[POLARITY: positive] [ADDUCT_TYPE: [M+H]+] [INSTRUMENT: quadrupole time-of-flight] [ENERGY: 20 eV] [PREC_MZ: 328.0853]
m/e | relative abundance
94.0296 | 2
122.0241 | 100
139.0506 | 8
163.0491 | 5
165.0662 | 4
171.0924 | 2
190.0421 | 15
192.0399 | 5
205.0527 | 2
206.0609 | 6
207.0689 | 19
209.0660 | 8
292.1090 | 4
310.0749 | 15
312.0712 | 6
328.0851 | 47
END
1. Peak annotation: 207.0689 C11H12ClN2+, 190.0421 C11H9ClN+, 122.0241 C6H4NO2+
2. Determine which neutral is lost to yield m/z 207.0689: C6H3NO2
3. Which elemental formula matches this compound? C17H14ClN3O2
4. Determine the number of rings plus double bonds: 12
5. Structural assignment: O=C(c1cccnc1O)N1CCn2c(cc3ccc(Cl)cc32)C1
